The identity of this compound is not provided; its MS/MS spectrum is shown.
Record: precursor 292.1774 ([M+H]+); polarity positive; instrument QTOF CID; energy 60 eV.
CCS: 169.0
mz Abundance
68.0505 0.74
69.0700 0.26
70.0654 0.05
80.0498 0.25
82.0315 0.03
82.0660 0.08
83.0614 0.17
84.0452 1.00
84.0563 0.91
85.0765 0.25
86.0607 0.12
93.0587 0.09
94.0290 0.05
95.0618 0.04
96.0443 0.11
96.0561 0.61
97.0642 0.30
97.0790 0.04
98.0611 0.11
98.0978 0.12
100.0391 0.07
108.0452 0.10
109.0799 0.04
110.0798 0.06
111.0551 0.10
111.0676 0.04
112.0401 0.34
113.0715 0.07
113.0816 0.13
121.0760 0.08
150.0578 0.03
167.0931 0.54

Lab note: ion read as [M+H]+, so M = 292.1774 - 1.0073 = 291.1701 Da.
Searched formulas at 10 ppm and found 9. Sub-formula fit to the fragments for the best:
C11H22FN5O3 -1.9 ppm, 87%
C14H21N5O2 +2.1 ppm, 97%
C12H26N3O3P -3.6 ppm, 92%
C11H25N5O2S -9.5 ppm, 87%
Scoring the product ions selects C14H21N5O2 (mass error +2.1 ppm, RDBE 7).
Going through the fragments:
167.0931 C7H11N4O+, loss of C7H11NO
112.0401 C5H6NO2+, loss of C9H16N4
97.0642 C6H9O+, loss of C8H13N5O
96.0561 C4H6N3+, loss of C10H16N2O2
84.0563 C3H6N3+, loss of C11H16N2O2
84.0452 C4H6NO+, loss of C10H16N4O
68.0505 C4H6N+, loss of C10H16N4O2
Matched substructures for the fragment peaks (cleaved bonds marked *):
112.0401 *C(=O)C1CC(=O)N(*)C1
96.0561 *Cc1cnnn1C
84.0563 *c1cnnn1C
84.0452 *C1CC(=O)N(*)C1
Confirmed: n1ncc(CNC(=O)C2CC(=O)N(C3CCCC3)C2)n1C (C14H21N5O2).
